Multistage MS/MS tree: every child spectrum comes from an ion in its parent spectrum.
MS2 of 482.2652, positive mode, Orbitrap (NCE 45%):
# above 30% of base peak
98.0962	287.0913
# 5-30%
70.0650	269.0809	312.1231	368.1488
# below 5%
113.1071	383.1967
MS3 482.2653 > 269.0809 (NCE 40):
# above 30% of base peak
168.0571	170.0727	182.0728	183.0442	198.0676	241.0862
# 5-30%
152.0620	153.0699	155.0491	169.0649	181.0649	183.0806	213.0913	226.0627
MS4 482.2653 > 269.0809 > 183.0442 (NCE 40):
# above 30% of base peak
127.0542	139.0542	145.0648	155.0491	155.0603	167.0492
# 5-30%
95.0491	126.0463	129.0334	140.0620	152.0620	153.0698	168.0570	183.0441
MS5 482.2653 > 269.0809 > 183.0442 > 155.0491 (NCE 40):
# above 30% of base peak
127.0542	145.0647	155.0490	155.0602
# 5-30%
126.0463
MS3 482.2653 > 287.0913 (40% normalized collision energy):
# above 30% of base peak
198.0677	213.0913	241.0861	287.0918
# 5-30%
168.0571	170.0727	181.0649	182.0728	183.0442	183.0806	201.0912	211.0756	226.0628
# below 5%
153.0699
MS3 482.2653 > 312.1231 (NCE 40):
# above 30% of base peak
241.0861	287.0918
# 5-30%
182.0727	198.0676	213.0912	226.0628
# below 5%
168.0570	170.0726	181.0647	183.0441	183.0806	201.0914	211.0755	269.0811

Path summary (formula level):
C27H36N3O5+ -(C11H23N3O)-> C16H13O4+ -(C4H6O2)-> C12H7O2+ -(CO)-> C11H7O+
C27H36N3O5+ -(C9H18N2O)-> C18H18NO4+
Adduct	[M+H]+
Formula	C27H35N3O5
Smiles	CCC(=O)N1CCOc2c(cc(-c3cc(OC)cc(OC)c3)cc2C(=O)NC2CCCN(C)C2)C1
